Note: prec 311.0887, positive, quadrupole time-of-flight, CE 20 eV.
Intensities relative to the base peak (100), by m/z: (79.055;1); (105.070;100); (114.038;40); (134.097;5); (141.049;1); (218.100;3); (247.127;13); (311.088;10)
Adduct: [M+H]+
Formula: C14H18N2O2S2
Smiles: Cc1cnc(CCNS(=O)(=O)Cc2ccccc2C)s1
